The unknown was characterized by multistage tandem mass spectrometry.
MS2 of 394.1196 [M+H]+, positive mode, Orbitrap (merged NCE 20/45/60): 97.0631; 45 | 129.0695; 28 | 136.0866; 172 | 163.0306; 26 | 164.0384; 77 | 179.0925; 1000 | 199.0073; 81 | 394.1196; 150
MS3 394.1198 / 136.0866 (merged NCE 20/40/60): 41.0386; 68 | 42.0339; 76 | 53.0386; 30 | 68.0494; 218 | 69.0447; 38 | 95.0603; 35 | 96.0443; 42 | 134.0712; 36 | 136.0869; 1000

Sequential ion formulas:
C18H22Cl2N5O+, minus C11H12Cl2N2O gives C7H10N3+
Which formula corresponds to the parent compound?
C18H21Cl2N5O
Translate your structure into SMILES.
Cc1nc2n(n1)CC(NC(=O)N1CCCC1c1ccc(Cl)c(Cl)c1)CC2
Q: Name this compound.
2-(3,4-dichlorophenyl)-N-{2-methyl-5H,6H,7H,8H-[1,2,4]triazolo[1,5-a]pyridin-6-yl}pyrrolidine-1-carboxamide
